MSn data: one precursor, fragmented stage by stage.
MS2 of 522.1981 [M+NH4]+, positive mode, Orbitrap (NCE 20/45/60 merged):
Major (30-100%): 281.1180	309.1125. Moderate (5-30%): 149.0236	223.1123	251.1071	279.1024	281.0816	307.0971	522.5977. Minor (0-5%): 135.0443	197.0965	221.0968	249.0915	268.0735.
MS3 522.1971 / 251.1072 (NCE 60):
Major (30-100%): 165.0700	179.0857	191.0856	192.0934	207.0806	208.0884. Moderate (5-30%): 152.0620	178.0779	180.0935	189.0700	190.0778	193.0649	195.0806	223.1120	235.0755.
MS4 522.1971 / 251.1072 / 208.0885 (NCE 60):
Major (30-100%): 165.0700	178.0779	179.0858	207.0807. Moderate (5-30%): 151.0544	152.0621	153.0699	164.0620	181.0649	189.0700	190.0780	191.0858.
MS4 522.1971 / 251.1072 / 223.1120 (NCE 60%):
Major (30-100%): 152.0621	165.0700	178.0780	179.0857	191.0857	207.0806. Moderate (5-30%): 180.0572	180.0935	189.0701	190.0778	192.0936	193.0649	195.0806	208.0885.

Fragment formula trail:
C25H32NO11+, minus C8H17NO9 gives C17H15O2+, minus C2H3O gives C15H12O+
C25H32NO11+, minus C8H17NO9 gives C17H15O2+, minus CO gives C16H15O+
What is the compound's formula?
C25H28O11
Give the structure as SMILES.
COc1cc(C(O)CCOC2OC(CO)C(O)C(O)C2O)cc2cc(-c3ccc4c(c3)OCO4)oc12
Which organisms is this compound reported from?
Styrax obassis
